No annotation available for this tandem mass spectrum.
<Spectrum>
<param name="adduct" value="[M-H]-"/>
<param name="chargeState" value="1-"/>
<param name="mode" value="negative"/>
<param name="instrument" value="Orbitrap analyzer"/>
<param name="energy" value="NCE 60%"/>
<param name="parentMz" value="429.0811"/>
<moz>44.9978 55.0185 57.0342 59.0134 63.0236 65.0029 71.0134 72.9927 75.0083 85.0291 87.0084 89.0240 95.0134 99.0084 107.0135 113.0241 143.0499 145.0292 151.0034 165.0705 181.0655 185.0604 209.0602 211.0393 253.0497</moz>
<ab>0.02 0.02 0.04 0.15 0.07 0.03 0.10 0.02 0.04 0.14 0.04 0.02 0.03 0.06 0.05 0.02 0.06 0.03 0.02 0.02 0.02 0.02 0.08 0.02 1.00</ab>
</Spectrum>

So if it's [M-H]-, the molecule itself is 429.0811 + 1.0073 = 430.0884 Da.
5 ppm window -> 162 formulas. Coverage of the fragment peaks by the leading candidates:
C20H21F3O3S2 -0.1 ppm, 100%
C14H15FN6O9 -0.2 ppm, 100%
C18H10N10O4 -0.6 ppm, 100%
C21H18O10 -3.8 ppm, 100%
Equal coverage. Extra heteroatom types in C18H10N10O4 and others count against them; C21H18O10 stands (-3.8 ppm, RDBE 13).
Here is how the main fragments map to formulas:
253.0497 C15H9O4-, loss of an anhydro-hexuronic acid (C6H8O6)
209.0602 C14H9O2-, loss of C7H8O8
99.0084 C4H3O3-, loss of C17H14O7
87.0084 C3H3O3-, loss of C18H14O7
85.0291 C4H5O2-, loss of C17H12O8
71.0134 C3H3O2-, loss of C18H14O8
59.0134 C2H3O2-, loss of C19H14O8; acetate or sugar cross-ring ion
Substructures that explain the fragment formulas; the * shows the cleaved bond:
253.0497 *Oc1cc(O)c2c(=O)cc(-c3ccccc3)oc2c1
87.0084 *C(O)C(*)C(=O)O
Identified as Chrysin 7-glucuronide (C21H18O10); SMILES: O=C(O)C1OC(Oc2cc(O)c3c(=O)cc(-c4ccccc4)oc3c2)C(O)C(O)C1O
Structural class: Flavonoids / Flavonoid glycosides
